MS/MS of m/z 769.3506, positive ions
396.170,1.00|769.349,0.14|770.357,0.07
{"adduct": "[2M+Na]+", "neutral_mass": "373.1802", "formula": "C20H24FN3O3", "fragments": "396.170 C20H24FN3NaO3+", "instrument": "Bruker timsTOF Pro 2", "collision_energy": "20 eV", "ccs": "269.7"}
